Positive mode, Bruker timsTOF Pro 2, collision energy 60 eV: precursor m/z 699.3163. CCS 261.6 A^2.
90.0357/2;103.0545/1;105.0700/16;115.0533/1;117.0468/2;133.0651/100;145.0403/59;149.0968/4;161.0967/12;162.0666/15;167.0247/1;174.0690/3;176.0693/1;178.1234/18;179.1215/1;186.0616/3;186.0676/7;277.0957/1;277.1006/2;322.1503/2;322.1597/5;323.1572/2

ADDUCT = [2M+H]+
FORMULA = C19H19N5O2
FRAGMENTS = 178.1234 C11H16NO+, 161.0967 C11H13O+, 149.0968 C10H13O+, 133.0651 C9H9O+, 105.0700 C8H9+
SMILES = c1ccc(C(=O)N2CCc3ccc(OCC)cc3C2)c(-n2cnnn2)c1
